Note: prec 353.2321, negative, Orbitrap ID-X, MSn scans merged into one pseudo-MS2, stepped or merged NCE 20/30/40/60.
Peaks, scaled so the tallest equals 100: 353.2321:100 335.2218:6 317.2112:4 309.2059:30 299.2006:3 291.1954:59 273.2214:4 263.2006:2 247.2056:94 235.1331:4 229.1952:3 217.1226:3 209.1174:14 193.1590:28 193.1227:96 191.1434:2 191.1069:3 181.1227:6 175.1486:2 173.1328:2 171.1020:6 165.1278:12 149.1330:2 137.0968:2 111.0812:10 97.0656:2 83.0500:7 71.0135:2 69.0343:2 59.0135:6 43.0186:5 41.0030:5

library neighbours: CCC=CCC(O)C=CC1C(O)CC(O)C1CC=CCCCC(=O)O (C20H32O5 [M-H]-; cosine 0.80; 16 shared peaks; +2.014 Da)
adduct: [M-H]-
candidate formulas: C18H36F2O2S (-2.9 ppm), C18H33F3O3 (+3.4 ppm), C20H34O5 (-3.5 ppm); 12 CHNOPSFCl formulas within 5 ppm
formula: C20H34O5
fragments: 291.1954 C18H27O3-, 247.2056 C17H27O-, 193.1227 C12H17O2-
smiles: C(C)CCCC(O)C=CC1C(O)CC(O)C1CC=CCCCC(=O)O
name: (Z)-7-[(1R,3R,5S)-3,5-dihydroxy-2-[(E,3S)-3-hydroxyoct-1-enyl]cyclopentyl]hept-5-enoic acid
reported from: Larix sibirica, Homo sapiens, Allium sativum and others
